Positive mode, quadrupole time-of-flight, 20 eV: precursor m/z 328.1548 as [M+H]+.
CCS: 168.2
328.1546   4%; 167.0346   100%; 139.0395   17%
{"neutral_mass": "327.1471", "formula": "C19H21NO4", "groups": "amide, benzene ring", "smiles": "Cc1occc(=O)c1OCC(=O)N(C)CC1CCc2ccccc21", "name": "N-[(2,3-dihydro-1H-inden-1-yl)methyl]-N-methyl-2-[(2-methyl-4-oxo-4H-pyran-3-yl)oxy]acetamide"}
